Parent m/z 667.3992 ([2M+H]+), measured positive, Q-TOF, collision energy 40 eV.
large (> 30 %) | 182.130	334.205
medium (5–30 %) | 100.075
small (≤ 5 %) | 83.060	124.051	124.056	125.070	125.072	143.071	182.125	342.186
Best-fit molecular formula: C17H24FN5O. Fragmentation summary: 100.075 C5H10NO+. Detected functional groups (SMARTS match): secondary amine; tertiary amine; pyridine; morpholine; imidazole; aryl fluoride. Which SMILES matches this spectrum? CC(NCC1OCCN(C)C1c1cncn1C)c1cncc(F)c1. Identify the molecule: [1-(5-fluoropyridin-3-yl)ethyl]({[(2S,3S)-4-methyl-3-(1-methyl-1H-imidazol-5-yl)morpholin-2-yl]methyl})amine.
